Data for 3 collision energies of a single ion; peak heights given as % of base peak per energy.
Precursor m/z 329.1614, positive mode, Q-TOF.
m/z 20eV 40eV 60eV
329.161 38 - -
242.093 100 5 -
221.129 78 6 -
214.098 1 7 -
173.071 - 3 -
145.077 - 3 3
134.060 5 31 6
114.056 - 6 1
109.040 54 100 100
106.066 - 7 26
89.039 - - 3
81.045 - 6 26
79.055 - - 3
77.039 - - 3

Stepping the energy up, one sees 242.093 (C13H12N3O2+) lose its lead to 109.040 (C5H5N2O+).
ADDUCT: [M+H]+
FRAGMENTS: 242.093 C13H12N3O2+; 221.129 C12H17N2O2+; 134.060 C8H8NO+; 109.040 C5H5N2O+; 106.066 C7H8N+; 81.045 C4H5N2+
FORMULA: C17H20N4O3
SMILES: Cc1nc(C(=O)Nc2ccc(C)c(C(=O)N3CCOCC3)c2)c[nH]1
